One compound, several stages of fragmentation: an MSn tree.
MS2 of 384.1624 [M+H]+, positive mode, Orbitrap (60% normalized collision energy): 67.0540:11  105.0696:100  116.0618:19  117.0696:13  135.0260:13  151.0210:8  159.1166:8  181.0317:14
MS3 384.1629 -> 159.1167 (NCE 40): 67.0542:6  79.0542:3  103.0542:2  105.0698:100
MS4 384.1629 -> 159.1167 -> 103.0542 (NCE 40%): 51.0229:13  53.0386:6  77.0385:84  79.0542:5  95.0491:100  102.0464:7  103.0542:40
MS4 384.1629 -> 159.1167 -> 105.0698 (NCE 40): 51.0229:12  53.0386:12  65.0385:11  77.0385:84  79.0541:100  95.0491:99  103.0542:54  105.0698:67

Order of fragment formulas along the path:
C22H26NO3S+ -(C10H11NO3S)-> C12H15+ -(C4H8)-> C8H7+
C22H26NO3S+ -(C10H11NO3S)-> C12H15+ -(C4H6)-> C8H9+
- Deduce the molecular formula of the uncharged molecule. C22H25NO3S
- SMILES: Cc1cccc(C2(NC(=O)C3CCS(=O)(=O)c4ccccc43)CCCC2)c1
